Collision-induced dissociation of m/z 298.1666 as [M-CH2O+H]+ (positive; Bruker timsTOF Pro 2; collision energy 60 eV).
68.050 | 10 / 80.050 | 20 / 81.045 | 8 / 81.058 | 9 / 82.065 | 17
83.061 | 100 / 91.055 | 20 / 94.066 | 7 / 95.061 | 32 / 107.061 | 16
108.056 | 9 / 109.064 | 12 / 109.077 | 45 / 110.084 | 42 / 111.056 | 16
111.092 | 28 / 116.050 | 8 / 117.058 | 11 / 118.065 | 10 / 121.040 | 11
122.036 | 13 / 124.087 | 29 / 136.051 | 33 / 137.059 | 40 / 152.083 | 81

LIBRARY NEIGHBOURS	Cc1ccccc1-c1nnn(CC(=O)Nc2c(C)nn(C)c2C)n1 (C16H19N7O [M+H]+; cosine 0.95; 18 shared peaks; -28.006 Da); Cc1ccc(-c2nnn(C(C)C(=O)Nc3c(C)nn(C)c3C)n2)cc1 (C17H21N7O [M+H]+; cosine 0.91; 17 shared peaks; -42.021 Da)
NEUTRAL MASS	327.1695
FORMULA	C17H21N5O2
FRAGMENTS	152.083 C7H10N3O+; 109.077 C6H9N2+; 83.061 C4H7N2+
RDBE	10
GROUPS	amide; lactam; secondary amine; benzene ring; pyrazole
NAME	4-(2-{[1-(4-methyl-1H-pyrazol-1-yl)propan-2-yl]amino}acetyl)-1,2,3,4-tetrahydroquinoxalin-2-one
SMILES	Cc1cnn(CC(C)NCC(=O)N2CC(=O)Nc3ccccc32)c1
